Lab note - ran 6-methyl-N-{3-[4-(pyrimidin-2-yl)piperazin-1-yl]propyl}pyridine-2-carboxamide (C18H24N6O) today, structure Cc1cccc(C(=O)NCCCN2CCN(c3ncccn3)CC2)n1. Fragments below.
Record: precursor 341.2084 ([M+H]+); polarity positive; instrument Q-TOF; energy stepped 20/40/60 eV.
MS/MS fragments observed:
341.2095 / 100% [C18H25N6O+]
177.1031 / 74% [C10H13N2O+]
92.0499 / 73% [C6H6N+]
149.0717 / 61% [C8H9N2O+]
120.0450 / 36% [C7H6NO+]
122.0715 / 13% [C6H8N3+]
119.0610 / 12% [C7H7N2+]
148.0878 / 4% [C8H10N3+]
159.0926 / 2% [C10H11N2+]
